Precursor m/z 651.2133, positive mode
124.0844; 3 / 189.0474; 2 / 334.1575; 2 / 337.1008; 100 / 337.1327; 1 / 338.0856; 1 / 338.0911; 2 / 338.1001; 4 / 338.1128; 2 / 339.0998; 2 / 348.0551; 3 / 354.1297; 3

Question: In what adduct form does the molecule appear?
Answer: [2M+Na]+
Question: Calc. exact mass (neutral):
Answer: 314.1123
Question: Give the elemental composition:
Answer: C14H22N2O2S2
Question: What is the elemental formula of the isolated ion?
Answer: C28H44N4NaO4S4+
Question: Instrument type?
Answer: Bruker timsTOF Pro 2
Question: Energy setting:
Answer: 40 eV
Question: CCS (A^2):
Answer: 251.1
